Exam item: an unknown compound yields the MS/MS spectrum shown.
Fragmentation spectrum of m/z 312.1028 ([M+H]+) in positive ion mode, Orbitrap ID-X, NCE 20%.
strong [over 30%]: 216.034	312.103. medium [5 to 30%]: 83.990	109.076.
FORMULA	C14H13N7S
SMILES	Cc1cc(C)n(Cc2nnc3sc(-c4ccncc4)nn23)n1
